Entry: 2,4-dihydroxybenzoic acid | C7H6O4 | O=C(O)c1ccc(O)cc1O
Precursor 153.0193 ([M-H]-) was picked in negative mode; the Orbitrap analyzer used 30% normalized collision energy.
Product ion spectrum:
S > 30 %: 65.0393, 67.0186, 109.0293
M 5–30 %: 41.0029, 153.0194
